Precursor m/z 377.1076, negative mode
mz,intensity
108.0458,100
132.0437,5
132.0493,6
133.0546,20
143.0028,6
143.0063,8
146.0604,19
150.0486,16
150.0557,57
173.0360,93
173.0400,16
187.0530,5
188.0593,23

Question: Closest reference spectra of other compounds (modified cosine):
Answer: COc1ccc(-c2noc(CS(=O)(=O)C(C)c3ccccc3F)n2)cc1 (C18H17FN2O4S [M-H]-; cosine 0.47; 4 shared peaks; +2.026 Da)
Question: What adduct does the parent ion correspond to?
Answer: [M-H]-
Question: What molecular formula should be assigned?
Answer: C19H20ClFN2O3
Question: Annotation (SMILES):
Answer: Cn1cc(C(=O)NC2(Cc3ccc(F)cc3Cl)CCOCC2)ccc1=O
Question: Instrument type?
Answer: Bruker timsTOF Pro 2
Question: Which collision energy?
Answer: 60 eV
Question: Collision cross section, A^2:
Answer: 187.5
